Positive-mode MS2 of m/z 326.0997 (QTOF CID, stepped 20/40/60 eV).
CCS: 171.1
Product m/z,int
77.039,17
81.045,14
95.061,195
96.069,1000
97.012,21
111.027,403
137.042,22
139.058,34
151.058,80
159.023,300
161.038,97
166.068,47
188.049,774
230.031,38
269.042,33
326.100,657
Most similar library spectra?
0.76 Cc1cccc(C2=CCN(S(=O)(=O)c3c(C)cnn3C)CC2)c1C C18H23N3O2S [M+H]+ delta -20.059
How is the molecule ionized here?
[M+H]+
Candidate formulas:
C11H20NO8P (-0.7 ppm), C14H19N3O2S2 (+1.7 ppm), C9H20ClN7S2 (+4.3 ppm), C9H19F3NO6P (+6.8 ppm), C9H17FN5O5P (-8.3 ppm); 61 CHNOPSFCl formulas within 10 ppm
Suggest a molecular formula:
C14H19N3O2S2
Composition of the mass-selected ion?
C14H20N3O2S2+
Assign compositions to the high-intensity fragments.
161.038 C5H9N2O2S+; 151.058 C9H11S+; 111.027 C6H7S+; 96.069 C5H8N2+; 95.061 C5H7N2+
Enter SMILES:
c12sccc1C(CC)N(S(=O)(=O)c1cnn(C)c1C)CC2
Proposed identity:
4-({4-ethyl-4H,5H,6H,7H-thieno[3,2-c]pyridin-5-yl}sulfonyl)-1,5-dimethyl-1H-pyrazole
